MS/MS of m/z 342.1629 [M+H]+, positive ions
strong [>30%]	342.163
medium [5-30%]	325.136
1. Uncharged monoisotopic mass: 341.1562
2. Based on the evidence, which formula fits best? C19H23N3OS
3. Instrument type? Orbitrap ID-X
4. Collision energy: NCE 20
